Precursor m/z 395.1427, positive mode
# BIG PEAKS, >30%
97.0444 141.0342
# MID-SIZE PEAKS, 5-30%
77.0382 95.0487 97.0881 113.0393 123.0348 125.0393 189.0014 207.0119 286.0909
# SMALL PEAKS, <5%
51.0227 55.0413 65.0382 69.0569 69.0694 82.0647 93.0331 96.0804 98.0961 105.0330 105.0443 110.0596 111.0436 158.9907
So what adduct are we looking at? [M+H]+. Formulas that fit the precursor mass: C22H22N2O3S (+0.8 ppm), C19H23FN2O4S (-2.1 ppm), C16H23N6O2PS (+3.4 ppm), C13H28ClFN2O6S (+3.5 ppm); 74 CHNOPSFCl formulas within 5 ppm. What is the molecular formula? C19H23FN2O4S. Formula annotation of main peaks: 189.0014 C7H6FO3S+; 113.0393 C6H6FO+; 97.0881 C6H11N+; 97.0444 C6H6F+; 95.0487 C6H7O+. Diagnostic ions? 77.0382 = phenyl. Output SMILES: COc1ccc(F)cc1S(=O)(=O)N1CCC(COc2ncccc2C)CC1. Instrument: Orbitrap ID-X. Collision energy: NCE 60%.
